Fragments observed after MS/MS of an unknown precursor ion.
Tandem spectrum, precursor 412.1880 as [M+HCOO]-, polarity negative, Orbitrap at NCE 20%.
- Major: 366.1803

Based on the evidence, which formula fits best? C21H25N3O3. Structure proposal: O=C(CC1(Cn2cccc2)CCCCC1)Nc1ccc2c(c1)OCC(=O)N2. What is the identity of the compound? N-(3-oxo-3,4-dihydro-2H-1,4-benzoxazin-7-yl)-2-[1-(1H-pyrrol-1-ylmethyl)cyclohexyl]acetamide.
